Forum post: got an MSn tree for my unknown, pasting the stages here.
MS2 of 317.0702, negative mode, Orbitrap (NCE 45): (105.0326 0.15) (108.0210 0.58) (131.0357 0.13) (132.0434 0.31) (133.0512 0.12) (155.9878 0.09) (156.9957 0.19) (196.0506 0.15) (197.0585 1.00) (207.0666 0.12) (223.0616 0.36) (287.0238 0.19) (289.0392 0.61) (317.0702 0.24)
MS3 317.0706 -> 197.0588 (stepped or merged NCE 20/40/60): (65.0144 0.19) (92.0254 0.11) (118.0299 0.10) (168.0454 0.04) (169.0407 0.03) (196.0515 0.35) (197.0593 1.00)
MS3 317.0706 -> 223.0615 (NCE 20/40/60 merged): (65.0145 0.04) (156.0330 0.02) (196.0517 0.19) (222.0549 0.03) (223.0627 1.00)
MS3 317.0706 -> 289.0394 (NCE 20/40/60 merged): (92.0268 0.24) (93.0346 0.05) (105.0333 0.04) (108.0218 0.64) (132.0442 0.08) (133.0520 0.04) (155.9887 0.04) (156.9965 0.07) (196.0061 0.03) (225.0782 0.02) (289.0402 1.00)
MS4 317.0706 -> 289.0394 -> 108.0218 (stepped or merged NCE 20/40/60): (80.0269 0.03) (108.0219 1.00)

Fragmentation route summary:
C14H13N4O3S- -(C2H4)-> C12H9N4O3S-
Ionized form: [M-H]-
Based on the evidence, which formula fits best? C14H14N4O3S
Structure, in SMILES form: CCOc1ccccc1S(=O)(=O)Nc1cnc2ccnn2c1
